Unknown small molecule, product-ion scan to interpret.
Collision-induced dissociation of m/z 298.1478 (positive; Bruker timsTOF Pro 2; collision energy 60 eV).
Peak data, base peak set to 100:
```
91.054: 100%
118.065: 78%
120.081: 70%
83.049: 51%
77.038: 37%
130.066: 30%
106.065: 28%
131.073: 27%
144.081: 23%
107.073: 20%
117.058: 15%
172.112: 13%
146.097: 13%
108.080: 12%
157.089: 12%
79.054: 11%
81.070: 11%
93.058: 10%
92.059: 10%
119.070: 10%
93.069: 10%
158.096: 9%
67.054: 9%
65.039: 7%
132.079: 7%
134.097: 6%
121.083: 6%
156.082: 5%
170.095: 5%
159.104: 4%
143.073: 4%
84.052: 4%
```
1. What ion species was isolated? [M+H]+
2. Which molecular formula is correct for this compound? C15H23NO3S
3. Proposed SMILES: c1ccc(NCCC2CCOCC2)c(CS(C)(=O)=O)c1
